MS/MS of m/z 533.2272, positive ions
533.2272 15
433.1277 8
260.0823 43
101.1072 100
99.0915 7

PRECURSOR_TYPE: [M+H]+. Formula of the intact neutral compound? C29H27F3N6O. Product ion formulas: 433.1277 C24H16F3N4O+, 260.0823 C16H10N3O+, 101.1072 C5H13N2+, 99.0915 C5H11N2+. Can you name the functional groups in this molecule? amide, tertiary amine, benzene ring, pyridine, piperazine, pyrazole, trifluoromethyl. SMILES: Cc1ccc(C(=O)Nc2ccc(CN3CCN(C)CC3)c(C(F)(F)F)c2)cc1C#Cc1cnc2[nH]ncc2c1. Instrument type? Orbitrap ID-X. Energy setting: NCE 20%.
